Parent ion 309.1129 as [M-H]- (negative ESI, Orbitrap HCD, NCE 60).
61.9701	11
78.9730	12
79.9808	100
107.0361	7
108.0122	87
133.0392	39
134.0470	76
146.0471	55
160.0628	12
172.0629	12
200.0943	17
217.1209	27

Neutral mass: 310.1212. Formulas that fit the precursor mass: C9H16F2N6O4 (+0.2 ppm), C14H27ClOS2 (+3.2 ppm), C12H18N6O2S (-3.3 ppm); 25 CHNOPSFCl formulas within 5 ppm. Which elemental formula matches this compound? C12H18N6O2S. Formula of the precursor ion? C12H17N6O2S-. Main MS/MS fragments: 146.0471 C6H4N5-; 134.0470 C5H4N5-; 133.0392 C5H3N5-; 108.0122 C2H6NO2S-; 79.9808 H2NO2S-. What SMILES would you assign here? CCS(=O)(=O)NC1CCN(c2ncnc3nc[nH]c23)CC1.
